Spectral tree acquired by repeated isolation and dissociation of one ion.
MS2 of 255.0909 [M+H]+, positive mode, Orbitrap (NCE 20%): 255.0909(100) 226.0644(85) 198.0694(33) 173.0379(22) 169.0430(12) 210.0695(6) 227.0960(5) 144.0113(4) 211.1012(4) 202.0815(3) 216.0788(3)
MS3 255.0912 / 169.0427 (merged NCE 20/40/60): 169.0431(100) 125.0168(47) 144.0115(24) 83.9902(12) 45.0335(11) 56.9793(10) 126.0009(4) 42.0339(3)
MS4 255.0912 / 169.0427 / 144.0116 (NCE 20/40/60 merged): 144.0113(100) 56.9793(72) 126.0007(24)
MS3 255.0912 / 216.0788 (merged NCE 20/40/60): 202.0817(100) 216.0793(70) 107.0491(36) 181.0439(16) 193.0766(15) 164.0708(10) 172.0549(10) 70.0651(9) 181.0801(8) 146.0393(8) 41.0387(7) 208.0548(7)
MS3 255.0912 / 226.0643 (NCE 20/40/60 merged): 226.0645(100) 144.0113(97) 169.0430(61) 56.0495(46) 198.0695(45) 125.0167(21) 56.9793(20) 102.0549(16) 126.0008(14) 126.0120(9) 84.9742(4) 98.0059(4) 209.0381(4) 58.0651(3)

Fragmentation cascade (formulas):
C10H15N4O2S+, minus C3H6N2O gives C7H9N2OS+
C10H15N4O2S+, minus C2HN gives C8H14N3O2S+
C10H15N4O2S+, minus CH3N gives C9H12N3O2S+
formula: C10H14N4O2S
smiles: NCCc1nc(C(=O)N2CCNC(=O)C2)cs1
